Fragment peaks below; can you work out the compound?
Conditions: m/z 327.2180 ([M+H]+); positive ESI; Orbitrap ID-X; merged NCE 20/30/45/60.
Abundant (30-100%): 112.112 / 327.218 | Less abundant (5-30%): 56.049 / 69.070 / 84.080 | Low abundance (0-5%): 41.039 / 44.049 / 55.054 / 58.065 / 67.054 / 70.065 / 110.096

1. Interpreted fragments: 112.112 C7H14N+; 84.080 C5H10N+; 69.070 C5H9+; 56.049 C3H6N+; 55.054 C4H7+
2. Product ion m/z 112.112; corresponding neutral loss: C12H13N3O
3. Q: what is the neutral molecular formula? C19H26N4O
4. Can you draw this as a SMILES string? Cc1cccc(C)c1NC(=O)c1cnn(CCN2CCCCC2)c1
